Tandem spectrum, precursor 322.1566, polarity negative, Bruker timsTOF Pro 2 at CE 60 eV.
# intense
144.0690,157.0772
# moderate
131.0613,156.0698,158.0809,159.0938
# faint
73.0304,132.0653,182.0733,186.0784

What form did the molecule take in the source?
[M-H]-
Formula:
C19H21N3O2
Formula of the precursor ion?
C19H20N3O2-
Annotate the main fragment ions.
159.0938 C10H11N2-, 157.0772 C10H9N2-, 156.0698 C10H8N2-, 144.0690 C9H8N2-, 131.0613 C8H7N2-
What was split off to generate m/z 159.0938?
C9H9NO2
Deduced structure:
Cc1cccc2[nH]c(CCC(=O)NC(CO)c3ccccc3)nc12
